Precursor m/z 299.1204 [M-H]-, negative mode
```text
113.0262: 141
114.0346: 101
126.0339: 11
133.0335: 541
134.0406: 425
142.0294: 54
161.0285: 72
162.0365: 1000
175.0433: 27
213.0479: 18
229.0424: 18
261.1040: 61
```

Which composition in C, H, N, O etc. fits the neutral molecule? C17H17FN2O2
MS2 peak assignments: 162.0365 C9H5FNO-, 134.0406 C8H5FN-, 133.0335 C8H4FN-, 114.0346 C8H4N-, 113.0262 C8H3N-
What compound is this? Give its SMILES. O=C(c1cc2cc(F)ccc2nc1O)N1CC2CCCC2C1
Instrument: Bruker timsTOF Pro 2
Energy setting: 60 eV
CCS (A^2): 171.8
